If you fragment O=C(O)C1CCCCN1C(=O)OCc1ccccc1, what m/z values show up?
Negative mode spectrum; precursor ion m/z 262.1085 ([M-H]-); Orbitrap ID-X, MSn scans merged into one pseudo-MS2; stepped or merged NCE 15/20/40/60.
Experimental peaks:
HIGH: 154.0505 [C7H8NO3-]
MID: 82.0662 [C5H8N-]	110.0612 [C6H8NO-]	126.0560 [C6H8NO2-]	262.1074 [C14H16NO4-]
LOW: 41.9983 [CNO-]	52.0192 [C3H2N-]	80.0505 [C5H6N-]	107.0496 [C7H7O-]	111.0452 [C6H7O2-]
